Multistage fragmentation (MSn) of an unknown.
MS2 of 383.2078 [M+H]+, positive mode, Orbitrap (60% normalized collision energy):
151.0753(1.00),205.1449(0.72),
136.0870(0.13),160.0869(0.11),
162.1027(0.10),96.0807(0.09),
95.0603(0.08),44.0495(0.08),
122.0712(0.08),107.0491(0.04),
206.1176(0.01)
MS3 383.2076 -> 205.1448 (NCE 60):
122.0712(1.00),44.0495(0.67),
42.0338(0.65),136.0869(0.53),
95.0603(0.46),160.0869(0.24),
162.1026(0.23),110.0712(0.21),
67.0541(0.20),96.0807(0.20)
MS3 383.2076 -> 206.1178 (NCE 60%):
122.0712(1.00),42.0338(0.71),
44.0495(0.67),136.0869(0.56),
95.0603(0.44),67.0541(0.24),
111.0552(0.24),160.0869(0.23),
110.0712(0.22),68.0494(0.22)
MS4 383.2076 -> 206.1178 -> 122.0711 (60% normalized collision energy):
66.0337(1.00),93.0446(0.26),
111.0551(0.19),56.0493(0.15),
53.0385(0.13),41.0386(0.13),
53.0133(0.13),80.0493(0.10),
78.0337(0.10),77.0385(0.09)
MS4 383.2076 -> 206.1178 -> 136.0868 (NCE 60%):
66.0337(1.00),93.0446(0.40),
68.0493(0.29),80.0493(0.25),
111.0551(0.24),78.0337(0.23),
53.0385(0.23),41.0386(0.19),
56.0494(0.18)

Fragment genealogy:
C21H27N4O3+ -(C10H10O3)-> C11H17N4+
C21H27N4O3+ -(C9H11N3O)-> C12H16NO2+
Which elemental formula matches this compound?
C21H26N4O3
SMILES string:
COc1ccc(CC(=O)N2CC3CN(c4nccc(C)n4)CC3C2)cc1OC
